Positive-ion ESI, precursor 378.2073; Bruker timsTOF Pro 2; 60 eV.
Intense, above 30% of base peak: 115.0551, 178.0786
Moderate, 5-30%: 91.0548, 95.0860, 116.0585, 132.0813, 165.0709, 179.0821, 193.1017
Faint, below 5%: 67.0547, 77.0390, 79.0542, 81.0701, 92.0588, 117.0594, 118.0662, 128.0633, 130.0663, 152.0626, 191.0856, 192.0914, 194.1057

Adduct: [M+H]+
Neutral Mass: 377.1991
Precursor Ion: C24H28NO3+
Diagnostic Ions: 91.0548 = benzyl/tropylium
Formula: C24H27NO3
Rdbe: 12
Groups: carboxylic acid, amide, benzene ring
Smiles: O=C(O)C1CCC(CC(=O)N2Cc3ccccc3CC2c2ccccc2)CC1
